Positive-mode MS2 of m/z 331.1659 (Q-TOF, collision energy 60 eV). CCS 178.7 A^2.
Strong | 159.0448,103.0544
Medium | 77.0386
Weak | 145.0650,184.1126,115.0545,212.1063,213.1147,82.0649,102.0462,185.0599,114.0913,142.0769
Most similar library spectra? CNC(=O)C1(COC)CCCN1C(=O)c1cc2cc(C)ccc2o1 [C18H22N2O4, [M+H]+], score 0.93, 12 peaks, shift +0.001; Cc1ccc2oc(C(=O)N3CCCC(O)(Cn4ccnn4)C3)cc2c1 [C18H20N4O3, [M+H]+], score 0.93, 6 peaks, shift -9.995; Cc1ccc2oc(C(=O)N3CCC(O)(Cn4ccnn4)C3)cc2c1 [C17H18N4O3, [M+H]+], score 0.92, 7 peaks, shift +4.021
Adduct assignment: [M+H]+
Provide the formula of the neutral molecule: C18H22N2O4
Can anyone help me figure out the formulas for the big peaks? 159.0448 C10H7O2+; 103.0544 C8H7+; 77.0386 C6H5+
Diagnostic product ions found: 77.0386 = phenyl
Please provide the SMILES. CNC(=O)C1(COC)CCCN1C(=O)c1cc2cccc(C)c2o1
